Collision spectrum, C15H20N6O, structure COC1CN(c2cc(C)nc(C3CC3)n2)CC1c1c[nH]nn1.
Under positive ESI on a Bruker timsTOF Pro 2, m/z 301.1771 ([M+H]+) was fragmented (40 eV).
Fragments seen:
**moderate** 214.1339 [C13H16N3+]; 206.1287 [C11H16N3O+]; 192.1125 [C10H14N3O+]; 160.0877 [C9H10N3+]
**major** 301.1772 [C15H21N6O+]; 273.1710; 241.1447; 215.1301; 202.1336 [C12H16N3+]; 200.1183 [C12H14N3+]; 191.1059; 174.1031 [C10H12N3+]; 162.1033 [C9H12N3+]; 150.1031 [C8H12N3+]; 148.0888 [C8H10N3+]; 134.0833 [C8H10N2+]; 133.0767 [C8H9N2+]; 92.0500
